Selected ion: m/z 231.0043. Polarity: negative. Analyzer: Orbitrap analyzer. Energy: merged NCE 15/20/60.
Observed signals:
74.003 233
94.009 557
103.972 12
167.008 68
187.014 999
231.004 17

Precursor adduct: [M-H]-. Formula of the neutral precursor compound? C8H6F2N2O2S. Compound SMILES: c1(C(F)F)nn(C)c2sc(C(=O)O)cc12. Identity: 3-(difluoromethyl)-1-methyl-1H-thieno[2,3-c]pyrazole-5-carboxylic acid.
